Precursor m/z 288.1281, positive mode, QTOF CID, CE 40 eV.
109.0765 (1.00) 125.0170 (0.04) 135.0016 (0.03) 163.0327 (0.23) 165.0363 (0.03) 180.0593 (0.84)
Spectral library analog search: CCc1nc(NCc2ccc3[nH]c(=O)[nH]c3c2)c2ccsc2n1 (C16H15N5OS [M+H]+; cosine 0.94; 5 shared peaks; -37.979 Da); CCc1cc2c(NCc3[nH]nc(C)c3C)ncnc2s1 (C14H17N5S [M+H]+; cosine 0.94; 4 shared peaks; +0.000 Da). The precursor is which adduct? [M+H]+. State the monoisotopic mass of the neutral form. 287.1205. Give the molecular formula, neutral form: C14H17N5S. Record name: N-[(3,4-dimethyl-1H-pyrazol-5-yl)methyl]-2-ethylthieno[2,3-d]pyrimidin-4-amine. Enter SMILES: CCc1nc(NCc2[nH]nc(C)c2C)c2ccsc2n1.
